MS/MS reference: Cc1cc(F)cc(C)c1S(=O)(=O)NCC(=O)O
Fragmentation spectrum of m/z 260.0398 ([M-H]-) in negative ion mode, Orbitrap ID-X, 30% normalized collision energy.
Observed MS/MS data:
>30%: [187.024,123.062]
5-30%: [260.040,202.035,63.963]
